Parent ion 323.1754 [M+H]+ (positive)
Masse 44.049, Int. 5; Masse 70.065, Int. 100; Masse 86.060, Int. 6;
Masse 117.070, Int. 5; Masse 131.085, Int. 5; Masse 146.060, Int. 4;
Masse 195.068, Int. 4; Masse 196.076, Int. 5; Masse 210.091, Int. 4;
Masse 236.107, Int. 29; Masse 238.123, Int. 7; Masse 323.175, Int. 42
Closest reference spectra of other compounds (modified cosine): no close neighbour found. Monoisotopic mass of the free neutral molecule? 322.1681. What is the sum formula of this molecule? C20H22N2O2. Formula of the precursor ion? C20H23N2O2+. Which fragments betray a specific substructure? 70.065 = pyrrolinium (proline/pyrrolidine immonium). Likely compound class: Alkaloids and derivatives / Gelsemium alkaloids. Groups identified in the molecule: lactam, tertiary amine, benzene ring, piperidine, pyrrolidine. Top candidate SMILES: C=CC12CN(C)C3C4COC(CC41)C1(C(=O)Nc4ccccc41)C32. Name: Gelsemine. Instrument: Orbitrap ID-X. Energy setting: 45% (normalized).
